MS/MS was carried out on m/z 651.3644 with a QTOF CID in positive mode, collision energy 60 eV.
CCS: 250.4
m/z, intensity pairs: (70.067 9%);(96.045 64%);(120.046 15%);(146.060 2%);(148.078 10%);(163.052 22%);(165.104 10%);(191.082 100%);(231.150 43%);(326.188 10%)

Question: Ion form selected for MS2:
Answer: [2M+H]+
Question: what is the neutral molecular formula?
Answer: C19H23N3O2
Question: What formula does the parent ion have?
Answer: C38H47N6O4+
Question: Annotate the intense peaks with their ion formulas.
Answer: 231.150 C14H19N2O+, 191.082 C10H11N2O2+, 96.045 C5H6NO+
Question: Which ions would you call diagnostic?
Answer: 70.067 = pyrrolinium (proline/pyrrolidine immonium)
Question: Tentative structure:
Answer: CCCc1ccccc1NC(=O)N1CCC(Oc2cccnc2)C1
